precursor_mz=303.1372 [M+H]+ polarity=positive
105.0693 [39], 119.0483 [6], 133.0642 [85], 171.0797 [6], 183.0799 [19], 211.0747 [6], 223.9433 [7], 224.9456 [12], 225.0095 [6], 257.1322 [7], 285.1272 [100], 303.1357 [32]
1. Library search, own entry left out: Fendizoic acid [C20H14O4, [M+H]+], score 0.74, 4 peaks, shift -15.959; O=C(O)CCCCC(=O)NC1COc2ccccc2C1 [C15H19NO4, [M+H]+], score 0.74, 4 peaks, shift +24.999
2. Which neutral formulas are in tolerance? C16H19ClN4 (+0.3 ppm), C13H22N2O4S (-0.3 ppm), C11H24FO6P (+1.6 ppm), C21H18O2 (-2.5 ppm), C8H17F3N6O3 (-5.0 ppm); 19 CHNOPSFCl formulas within 5 ppm
3. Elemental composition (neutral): C21H18O2
4. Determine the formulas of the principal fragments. 285.1272 C21H17O+, 133.0642 C9H9O+, 105.0693 C8H9+
5. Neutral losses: H2O (water) to 285.1272
6. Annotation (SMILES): c1ccc(-c2ccccc2)c(OCC(=O)c2ccc(C)cc2)c1
7. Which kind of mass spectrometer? Orbitrap ID-X
8. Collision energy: 15% (normalized)
